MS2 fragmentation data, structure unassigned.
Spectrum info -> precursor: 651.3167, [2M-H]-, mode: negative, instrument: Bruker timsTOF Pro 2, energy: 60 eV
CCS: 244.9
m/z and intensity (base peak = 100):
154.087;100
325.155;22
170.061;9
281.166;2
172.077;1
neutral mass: 326.1630
precursor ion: C38H43N4O6-
fragments: 325.155 C19H21N2O3-; 170.061 C11H8NO-; 154.087 C8H12NO2-
formula: C19H22N2O3
rdbe: 10
groups: carboxylic acid; amide; benzene ring; indole; pyrrolidine
smiles: c12cc[nH]c1ccc(CCC(=O)N1CC3CCCC3C1C(=O)O)c2
